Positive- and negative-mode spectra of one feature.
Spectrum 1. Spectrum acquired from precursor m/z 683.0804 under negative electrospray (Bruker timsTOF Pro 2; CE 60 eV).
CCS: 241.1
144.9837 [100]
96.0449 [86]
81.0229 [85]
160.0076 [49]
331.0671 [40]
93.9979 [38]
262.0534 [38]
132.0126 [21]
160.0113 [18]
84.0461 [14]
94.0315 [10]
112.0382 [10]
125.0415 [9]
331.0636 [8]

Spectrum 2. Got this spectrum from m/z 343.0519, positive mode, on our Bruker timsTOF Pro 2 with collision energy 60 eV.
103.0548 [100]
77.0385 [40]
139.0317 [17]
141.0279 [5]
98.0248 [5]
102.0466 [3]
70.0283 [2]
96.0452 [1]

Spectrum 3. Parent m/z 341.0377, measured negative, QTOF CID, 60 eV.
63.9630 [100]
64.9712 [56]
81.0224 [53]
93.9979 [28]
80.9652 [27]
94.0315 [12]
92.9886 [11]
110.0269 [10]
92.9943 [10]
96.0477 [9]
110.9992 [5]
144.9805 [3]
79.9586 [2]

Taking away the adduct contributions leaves 342.0438 from 683.0804 as [2M-H]-, 342.0446 from 343.0519 as [M+H]+, 342.0450 from 341.0377 as [M-H]-.
1. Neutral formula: C14H15ClN2O4S
2. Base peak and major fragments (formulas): from the [M+H]+ precursor, 139.0317 C8H8Cl+, 103.0548 C8H7+, 102.0466 C8H6+, 77.0385 C6H5+
3. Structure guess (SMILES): CNS(=O)(=O)c1ccc(C(=O)NC(C)c2ccc(Cl)cc2)o1
